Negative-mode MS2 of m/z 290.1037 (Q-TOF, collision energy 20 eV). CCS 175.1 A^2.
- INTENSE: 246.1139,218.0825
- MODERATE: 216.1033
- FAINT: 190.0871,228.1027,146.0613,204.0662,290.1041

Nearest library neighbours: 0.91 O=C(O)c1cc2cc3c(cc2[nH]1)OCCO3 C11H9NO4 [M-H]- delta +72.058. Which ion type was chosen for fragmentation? [M-H]-. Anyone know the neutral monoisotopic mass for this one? 291.1107. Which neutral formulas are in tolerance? C7H19ClFN5O4 (+0.1 ppm), C15H17NO5 (+1.0 ppm), C10H20F3NO3S (-2.1 ppm), C9H18N5O4P (+4.6 ppm); 27 CHNOPSFCl formulas within 10 ppm. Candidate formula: C15H17NO5. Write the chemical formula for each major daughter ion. 246.1139 C14H16NO3-; 218.0825 C12H12NO3-; 216.1033 C13H14NO2-. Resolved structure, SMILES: O=C(NC(C(=O)O)c1ccc2c(c1)CCO2)C1CCCO1. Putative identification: 2-(2,3-dihydro-1-benzofuran-5-yl)-2-{[(2S)-oxolan-2-yl]formamido}acetic acid.
